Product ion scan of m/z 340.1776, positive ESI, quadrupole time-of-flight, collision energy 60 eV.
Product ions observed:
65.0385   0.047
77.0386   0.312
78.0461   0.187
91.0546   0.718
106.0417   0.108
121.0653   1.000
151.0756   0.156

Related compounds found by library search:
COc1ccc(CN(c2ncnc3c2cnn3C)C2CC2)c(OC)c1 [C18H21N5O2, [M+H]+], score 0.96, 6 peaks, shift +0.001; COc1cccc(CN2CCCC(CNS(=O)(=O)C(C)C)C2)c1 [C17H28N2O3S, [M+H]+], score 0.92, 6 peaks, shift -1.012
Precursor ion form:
[M+H]+
Anyone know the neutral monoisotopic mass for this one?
339.1695
Formulas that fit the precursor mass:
C18H21N5O2 (+2.4 ppm), C14H29NO6S (-3.6 ppm), C10H25N7O4S (+4.3 ppm), C13H22ClN9 (+4.9 ppm), C13H21F4N5O (+6.2 ppm); 33 CHNOPSFCl formulas within 10 ppm
What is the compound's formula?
C18H21N5O2
What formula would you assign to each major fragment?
121.0653 C8H9O+, 91.0546 C7H7+, 77.0386 C6H5+
Any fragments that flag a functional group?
121.0653 = methoxybenzyl; 91.0546 = benzyl/tropylium; 77.0386 = phenyl
What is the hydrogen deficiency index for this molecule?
11
Q: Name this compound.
N-[(2,4-dimethoxyphenyl)methyl]-6-(3,5-dimethyl-1H-pyrazol-1-yl)pyrazin-2-amine
Translate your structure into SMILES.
COc1ccc(CNc2cncc(-n3nc(C)cc3C)n2)c(OC)c1
